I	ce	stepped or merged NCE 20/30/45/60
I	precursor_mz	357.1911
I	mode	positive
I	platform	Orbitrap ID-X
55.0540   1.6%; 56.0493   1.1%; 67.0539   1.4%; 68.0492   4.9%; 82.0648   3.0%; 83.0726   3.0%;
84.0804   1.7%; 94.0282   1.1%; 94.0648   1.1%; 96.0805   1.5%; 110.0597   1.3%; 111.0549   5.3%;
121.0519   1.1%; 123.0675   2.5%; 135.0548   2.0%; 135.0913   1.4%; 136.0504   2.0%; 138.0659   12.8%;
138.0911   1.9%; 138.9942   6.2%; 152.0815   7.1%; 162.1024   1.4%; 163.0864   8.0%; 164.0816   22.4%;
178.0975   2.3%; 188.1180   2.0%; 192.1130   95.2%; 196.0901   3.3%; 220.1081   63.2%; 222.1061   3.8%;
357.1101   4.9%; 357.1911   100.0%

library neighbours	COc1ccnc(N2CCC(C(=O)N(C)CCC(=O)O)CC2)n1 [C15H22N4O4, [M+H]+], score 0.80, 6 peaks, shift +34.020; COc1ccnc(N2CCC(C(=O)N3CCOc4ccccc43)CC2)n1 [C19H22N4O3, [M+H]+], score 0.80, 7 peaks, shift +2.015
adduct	[M+H]+
formula	C19H24N4O3
precursor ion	C19H25N4O3+
smiles	COc1ccc(C)cc1NC(=O)C1CCCN(c2ccc(=O)n(C)n2)C1
